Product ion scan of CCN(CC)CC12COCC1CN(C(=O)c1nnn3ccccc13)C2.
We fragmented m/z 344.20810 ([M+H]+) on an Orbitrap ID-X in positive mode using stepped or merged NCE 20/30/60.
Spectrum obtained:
mz_array: [86.09606, 110.05966, 58.06489, 120.04405, 344.20720, 170.15363, 168.13797, 175.09741]
intensity_array: [100, 14, 10, 8, 8, 7, 6, 4]
